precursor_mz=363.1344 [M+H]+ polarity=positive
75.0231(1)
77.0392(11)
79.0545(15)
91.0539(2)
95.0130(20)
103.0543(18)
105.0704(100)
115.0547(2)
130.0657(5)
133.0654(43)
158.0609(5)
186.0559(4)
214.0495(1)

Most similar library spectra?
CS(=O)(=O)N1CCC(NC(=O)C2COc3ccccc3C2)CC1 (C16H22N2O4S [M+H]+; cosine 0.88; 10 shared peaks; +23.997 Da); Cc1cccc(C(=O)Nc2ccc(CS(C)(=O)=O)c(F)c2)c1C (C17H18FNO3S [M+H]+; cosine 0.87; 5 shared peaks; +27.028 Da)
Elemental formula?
C21H18N2O4
Enter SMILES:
O=C(NC1CCOc2ccccc21)c1cccc(NC(=O)c2ccco2)c1
Which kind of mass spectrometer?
Bruker timsTOF Pro 2
Energy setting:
60 eV
Collision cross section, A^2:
203.1
